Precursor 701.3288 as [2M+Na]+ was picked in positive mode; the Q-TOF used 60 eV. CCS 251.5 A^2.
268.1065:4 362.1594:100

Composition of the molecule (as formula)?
C18H21N5O2
Substructures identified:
amide; lactam; tertiary amine; benzene ring; pyrazole
Compound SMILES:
CC1CC(=O)Nc2ccccc2N1C(=O)CN1CC(n2cccn2)C1
